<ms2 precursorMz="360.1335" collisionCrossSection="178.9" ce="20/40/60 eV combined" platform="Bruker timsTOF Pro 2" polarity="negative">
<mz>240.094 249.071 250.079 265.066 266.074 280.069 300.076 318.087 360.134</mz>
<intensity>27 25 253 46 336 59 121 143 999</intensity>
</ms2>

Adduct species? [M-H]-. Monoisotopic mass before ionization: 361.1402. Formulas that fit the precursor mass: C19H18F3N3O (+1.6 ppm), C13H20F5N3O3 (-4.7 ppm), C13H23ClF3N3O3 (+7.7 ppm); 79 CHNOPSFCl formulas within 10 ppm. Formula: C19H18F3N3O. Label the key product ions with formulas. 318.087 C16H11F3N3O-, 300.076 C16H9F3N3-, 280.069 C16H8F2N3-, 266.074 C15H9FN3O-, 265.066 C15H8FN3O-. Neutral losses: C3H6 (propene) to 318.087. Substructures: amide; benzene ring; imidazole; aryl fluoride. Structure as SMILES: Cc1cccc(-c2nc3cc(F)ccc3n2C(C)C)c1NC(=O)C(F)F.
